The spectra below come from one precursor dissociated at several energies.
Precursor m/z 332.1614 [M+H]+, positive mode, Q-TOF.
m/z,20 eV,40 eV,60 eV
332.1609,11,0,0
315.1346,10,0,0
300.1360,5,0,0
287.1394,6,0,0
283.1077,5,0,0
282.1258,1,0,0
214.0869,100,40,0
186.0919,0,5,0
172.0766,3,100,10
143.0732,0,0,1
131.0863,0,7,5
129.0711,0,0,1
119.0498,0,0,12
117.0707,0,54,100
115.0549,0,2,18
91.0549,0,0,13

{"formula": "C17H21N3O4", "smiles": "O=C(N)C(COC)NC(=O)CCc1ncc(-c2ccc(C)cc2)o1"}
